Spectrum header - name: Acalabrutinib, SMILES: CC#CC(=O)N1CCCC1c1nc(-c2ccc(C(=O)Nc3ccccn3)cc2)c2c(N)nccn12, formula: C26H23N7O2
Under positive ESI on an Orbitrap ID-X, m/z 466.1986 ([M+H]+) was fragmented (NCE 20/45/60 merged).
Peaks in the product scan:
intense (>30%) at m/z 70.0648 [C4H8N+] 466.1988 [C26H24N7O2+] 136.0754 [C8H10NO+] 277.1331.
moderate (5-30%) at m/z 261.1140 [C16H13N4+] 67.0176 [C4H3O+] 372.1468 [C21H18N5O2+] 344.1517 [C20H18N5O+] 287.1299 96.0441 [C5H6NO+].
faint (<5%) at m/z 182.0717 260.1063.
